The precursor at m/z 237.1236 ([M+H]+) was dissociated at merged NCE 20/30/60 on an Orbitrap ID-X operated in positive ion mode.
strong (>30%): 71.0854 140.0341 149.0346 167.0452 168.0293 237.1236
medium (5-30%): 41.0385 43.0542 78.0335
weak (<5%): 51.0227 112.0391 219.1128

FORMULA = C12H16N2O3
SMILES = CC(C)(C)CNC(=O)c1ccc(C(=O)O)cn1
